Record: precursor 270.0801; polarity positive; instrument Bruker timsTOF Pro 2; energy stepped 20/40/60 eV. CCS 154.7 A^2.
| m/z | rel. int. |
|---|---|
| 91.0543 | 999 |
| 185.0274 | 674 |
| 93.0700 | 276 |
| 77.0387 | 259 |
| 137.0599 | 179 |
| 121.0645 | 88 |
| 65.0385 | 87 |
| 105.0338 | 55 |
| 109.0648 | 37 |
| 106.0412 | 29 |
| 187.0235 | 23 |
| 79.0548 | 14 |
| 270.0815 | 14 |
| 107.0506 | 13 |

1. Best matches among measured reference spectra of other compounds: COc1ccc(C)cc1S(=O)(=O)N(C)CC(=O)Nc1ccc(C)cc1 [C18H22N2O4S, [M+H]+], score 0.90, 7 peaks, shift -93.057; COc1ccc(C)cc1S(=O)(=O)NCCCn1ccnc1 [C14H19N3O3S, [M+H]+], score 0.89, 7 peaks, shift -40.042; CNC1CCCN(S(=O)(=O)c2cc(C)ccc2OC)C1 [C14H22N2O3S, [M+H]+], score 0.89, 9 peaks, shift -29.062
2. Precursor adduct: [M+H-H2O]+
3. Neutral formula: C12H17NO5S
4. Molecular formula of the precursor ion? C12H16NO4S+
5. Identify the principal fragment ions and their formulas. 185.0274 C8H9O3S+; 121.0645 C8H9O+; 93.0700 C7H9+; 91.0543 C7H7+; 77.0387 C6H5+
6. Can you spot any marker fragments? 77.0387 = phenyl
7. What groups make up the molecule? carboxylic acid; methoxy; sulfonamide; benzene ring
8. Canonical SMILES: COc1ccc(C)cc1S(=O)(=O)NCCCC(=O)O
